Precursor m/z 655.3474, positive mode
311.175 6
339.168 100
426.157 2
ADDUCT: [2M+Na]+
NEUTRAL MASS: 316.1787
FORMULA: C18H24N2O3
FRAGMENTS: 339.168 C18H24N2NaO3+
INSTRUMENT: Bruker timsTOF Pro 2
COLLISION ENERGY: stepped 20/40/60 eV
CCS: 250.0
